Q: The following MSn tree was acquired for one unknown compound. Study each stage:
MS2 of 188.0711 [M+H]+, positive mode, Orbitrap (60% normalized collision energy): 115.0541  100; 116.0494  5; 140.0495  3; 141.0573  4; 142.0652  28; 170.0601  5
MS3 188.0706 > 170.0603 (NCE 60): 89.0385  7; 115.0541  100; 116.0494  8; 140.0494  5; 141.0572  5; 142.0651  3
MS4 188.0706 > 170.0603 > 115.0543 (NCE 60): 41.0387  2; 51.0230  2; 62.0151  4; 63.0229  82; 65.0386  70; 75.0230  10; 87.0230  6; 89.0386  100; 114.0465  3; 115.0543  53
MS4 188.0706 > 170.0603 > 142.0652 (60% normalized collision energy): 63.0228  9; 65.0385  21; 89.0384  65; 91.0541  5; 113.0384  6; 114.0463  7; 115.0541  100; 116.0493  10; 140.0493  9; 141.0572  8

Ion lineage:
C11H10NO2+ -(H2O)-> C11H8NO+ -(C2HNO)-> C9H7+
C11H10NO2+ -(H2O)-> C11H8NO+ -(CO)-> C10H8N+
{"formula": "C11H9NO2", "smiles": "OC(=O)c1cccc2ccc(C)nc12", "name": "2-methylquinoline-8-carboxylic Acid"}
